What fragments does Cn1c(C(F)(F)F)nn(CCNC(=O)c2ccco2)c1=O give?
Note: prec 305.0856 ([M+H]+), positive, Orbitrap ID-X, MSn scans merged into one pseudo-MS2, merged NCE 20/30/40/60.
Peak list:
Ion m/z	RA (%)
42.034	39
95.013	100
101.017	3
137.032	13
138.055	41
155.027	3
194.054	97
237.059	42
287.075	5
305.086	22
